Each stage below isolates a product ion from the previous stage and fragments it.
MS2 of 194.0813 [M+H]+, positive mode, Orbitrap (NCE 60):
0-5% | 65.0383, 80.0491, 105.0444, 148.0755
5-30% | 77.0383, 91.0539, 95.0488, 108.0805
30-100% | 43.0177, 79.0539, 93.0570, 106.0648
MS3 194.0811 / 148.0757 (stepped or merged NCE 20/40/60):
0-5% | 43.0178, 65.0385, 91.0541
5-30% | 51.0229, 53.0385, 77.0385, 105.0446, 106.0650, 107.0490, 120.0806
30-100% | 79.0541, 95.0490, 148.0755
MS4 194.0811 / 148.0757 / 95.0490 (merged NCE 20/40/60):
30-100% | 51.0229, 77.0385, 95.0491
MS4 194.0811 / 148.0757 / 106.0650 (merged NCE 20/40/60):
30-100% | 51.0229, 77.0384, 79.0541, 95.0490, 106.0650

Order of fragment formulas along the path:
C10H12NO3+, minus CH2O2 gives C9H10NO+, minus C3H3N gives C6H7O+
C10H12NO3+, minus CH2O2 gives C9H10NO+, minus C2H2O gives C7H8N+
formula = C10H11NO3
name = 5-acetamido-2-methylbenzoic acid
smiles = O=C(C)Nc1ccc(C)c(C(=O)O)c1
